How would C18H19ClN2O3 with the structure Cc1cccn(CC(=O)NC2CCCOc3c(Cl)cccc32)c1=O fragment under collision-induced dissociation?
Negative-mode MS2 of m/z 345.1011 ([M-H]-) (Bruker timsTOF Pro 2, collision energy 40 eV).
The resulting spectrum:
ms2 = {78.0345: (9, "C5H4N-"), 79.0563: (3, "C6H7-"), 92.0509: (5, "C6H6N-"), 94.0661: (13, "C6H8N-"), 108.0457: (53, "C6H6NO-"), 122.0614: (100, "C7H8NO-"), 126.9958: (55, "C6H4ClO-"), 179.0270: (8, "C10H8ClO-")}
